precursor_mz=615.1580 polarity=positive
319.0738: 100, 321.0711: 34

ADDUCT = [2M+Na]+
FORMULA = C13H14ClFN4O
PRECURSOR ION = C26H28Cl2F2N8NaO2+
INSTRUMENT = Bruker timsTOF Pro 2
COLLISION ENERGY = 40 eV
CCS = 236.3
